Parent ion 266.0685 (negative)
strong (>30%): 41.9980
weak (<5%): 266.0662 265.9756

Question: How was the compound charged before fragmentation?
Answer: [M-H]-
Question: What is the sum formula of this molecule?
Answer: C13H9N5O2
Question: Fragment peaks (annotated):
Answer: 41.9980 CNO-
Question: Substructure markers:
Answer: 41.9980 = cyanate
Question: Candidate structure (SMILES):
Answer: O=C(Nc1ccccc1)c1nc(-c2ccncn2)no1
Question: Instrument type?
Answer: Orbitrap ID-X
Question: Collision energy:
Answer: merged NCE 15/20/60
